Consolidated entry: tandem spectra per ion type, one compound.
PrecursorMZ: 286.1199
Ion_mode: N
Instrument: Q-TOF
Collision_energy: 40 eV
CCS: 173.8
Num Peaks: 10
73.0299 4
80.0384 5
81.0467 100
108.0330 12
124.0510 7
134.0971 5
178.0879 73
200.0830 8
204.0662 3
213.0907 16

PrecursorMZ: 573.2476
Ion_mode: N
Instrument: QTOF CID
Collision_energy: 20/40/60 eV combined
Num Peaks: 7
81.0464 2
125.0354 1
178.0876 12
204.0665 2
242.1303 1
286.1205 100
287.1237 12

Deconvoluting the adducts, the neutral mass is 287.1272 from 286.1199 as [M-H]-, 287.1274 from 573.2476 as [2M-H]-.
formula	C15H17N3O3
fragments	from the [M-H]- precursor, 200.0830 C11H10N3O-, 178.0879 C10H12NO2-, 124.0510 C5H6N3O-, 108.0330 C5H4N2O-, 81.0467 C4H5N2-
smiles	Cc1nc(C(=O)Nc2ccc(CC(C)C(=O)O)cc2)c[nH]1
